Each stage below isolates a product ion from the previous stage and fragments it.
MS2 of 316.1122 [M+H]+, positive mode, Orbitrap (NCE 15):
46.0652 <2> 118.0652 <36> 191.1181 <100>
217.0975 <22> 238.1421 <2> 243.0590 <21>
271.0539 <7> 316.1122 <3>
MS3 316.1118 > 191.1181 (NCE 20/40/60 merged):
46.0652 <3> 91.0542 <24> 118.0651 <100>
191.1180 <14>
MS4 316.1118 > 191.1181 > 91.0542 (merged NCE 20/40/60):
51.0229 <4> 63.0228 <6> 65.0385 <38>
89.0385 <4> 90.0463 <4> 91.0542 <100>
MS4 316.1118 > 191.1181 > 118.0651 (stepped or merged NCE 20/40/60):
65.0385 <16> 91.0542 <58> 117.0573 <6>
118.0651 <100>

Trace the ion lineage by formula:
C16H18N3O2S+ -(C5H3NOS)-> C11H15N2O+ -(C4H8N2O)-> C7H7+
C16H18N3O2S+ -(C5H3NOS)-> C11H15N2O+ -(C3H7NO)-> C8H8N+
Write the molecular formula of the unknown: C16H17N3O2S
Can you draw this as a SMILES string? C(=O)(NCC)C1Cc2ccccc2N1C(=O)Nc1cccs1
